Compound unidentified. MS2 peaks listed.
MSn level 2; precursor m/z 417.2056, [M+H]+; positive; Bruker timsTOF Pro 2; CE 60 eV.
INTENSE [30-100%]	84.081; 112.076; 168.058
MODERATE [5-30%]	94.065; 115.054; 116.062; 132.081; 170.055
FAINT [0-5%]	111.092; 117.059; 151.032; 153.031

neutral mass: 416.1979
fragments: 168.058 C9H11ClN+; 151.032 C9H8Cl+; 132.081 C9H10N+; 116.062 C9H8+; 115.054 C9H7+; 112.076 C6H10NO+; 94.065 C6H8N+; 84.081 C5H10N+
formula: C22H29ClN4O2
smiles: CC(C)C(=O)N1CCC(C(=O)NC(C)C(c2ccccc2Cl)n2cccn2)CC1
